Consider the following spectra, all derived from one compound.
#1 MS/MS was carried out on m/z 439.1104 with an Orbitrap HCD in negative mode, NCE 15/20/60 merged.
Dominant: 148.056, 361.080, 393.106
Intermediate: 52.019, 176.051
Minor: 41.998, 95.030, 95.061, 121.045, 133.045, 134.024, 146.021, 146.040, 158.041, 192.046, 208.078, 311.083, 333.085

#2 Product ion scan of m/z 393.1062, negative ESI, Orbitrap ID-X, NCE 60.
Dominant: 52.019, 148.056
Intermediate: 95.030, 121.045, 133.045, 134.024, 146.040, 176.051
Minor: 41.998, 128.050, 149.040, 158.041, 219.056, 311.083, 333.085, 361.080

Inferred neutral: 394.1122 from 439.1104 as [M+HCOO]-; 394.1135 from 393.1062 as [M-H]-
Q: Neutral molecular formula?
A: C19H17F3N2O4
Q: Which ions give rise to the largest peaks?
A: from the [M+HCOO]- precursor, 393.106 C19H16F3N2O4-, 361.080 C18H12F3N2O3-, 148.056 C9H7FN-, 133.045 C9H6F-, 52.019 C3H2N-
Q: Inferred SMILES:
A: COC(=O)N1CCc2ccc(F)cc2C1C(=O)Nc1cccc(OC(F)F)c1
